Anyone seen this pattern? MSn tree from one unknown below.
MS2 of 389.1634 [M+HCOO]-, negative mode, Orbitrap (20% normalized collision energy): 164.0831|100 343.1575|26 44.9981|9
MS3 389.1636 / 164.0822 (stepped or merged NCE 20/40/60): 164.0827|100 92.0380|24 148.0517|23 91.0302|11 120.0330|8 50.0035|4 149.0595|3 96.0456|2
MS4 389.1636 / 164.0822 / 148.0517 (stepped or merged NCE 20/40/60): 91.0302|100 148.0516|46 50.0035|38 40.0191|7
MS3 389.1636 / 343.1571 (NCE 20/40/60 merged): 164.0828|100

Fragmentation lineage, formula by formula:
C19H22FN4O4-, minus C11H12FNO3 gives C8H10N3O-, minus CH4 gives C7H6N3O-
C19H22FN4O4-, minus CH2O2 gives C18H20FN4O2-
Which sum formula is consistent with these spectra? C18H21FN4O2
Proposed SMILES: Cc1cc(F)ccc1C(C)NC(=O)Nc1ccc(C(=O)N(C)C)cn1
